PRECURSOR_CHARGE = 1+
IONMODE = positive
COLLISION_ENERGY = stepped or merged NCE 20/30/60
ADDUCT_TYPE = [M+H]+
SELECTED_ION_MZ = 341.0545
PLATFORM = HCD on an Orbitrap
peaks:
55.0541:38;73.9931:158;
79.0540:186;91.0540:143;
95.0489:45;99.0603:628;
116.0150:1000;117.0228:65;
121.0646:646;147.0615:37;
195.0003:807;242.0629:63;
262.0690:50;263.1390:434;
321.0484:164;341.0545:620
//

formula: C10H14F2N4O3S2
precursor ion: C10H15F2N4O3S2+
fragments: 195.0003 C3H7N4O2S2+; 99.0603 C6H8F+; 79.0540 C6H7+
groups: amide, sulfonamide
smiles: CS(=O)(=O)Nc1nnc(NC(=O)C2CCCC(F)(F)C2)s1
